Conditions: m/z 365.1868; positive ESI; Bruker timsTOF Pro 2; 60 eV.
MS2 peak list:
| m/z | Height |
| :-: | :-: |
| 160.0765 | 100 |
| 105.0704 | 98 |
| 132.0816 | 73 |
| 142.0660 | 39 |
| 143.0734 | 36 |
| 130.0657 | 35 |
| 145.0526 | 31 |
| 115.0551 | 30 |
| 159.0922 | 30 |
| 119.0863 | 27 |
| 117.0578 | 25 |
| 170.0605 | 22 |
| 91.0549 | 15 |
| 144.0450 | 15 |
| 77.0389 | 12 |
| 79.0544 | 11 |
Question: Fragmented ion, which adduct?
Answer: [M+H]+
Question: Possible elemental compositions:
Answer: C15H29F4O3P (+1.3 ppm), C22H24N2O3 (+2.3 ppm), C9H27Cl2FN10 (+3.8 ppm), C19H26ClFN4 (-9.6 ppm); 58 CHNOPSFCl formulas within 10 ppm
Question: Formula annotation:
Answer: C22H24N2O3
Question: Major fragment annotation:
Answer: 160.0765 C10H10NO+, 132.0816 C9H10N+, 105.0704 C8H9+
Question: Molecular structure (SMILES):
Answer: COC(=O)C(Cc1c[nH]c2ccccc12)NC(=O)CCc1ccc(C)cc1
Question: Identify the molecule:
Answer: methyl 3-(1H-indol-3-yl)-2-[3-(4-methylphenyl)propanamido]propanoate
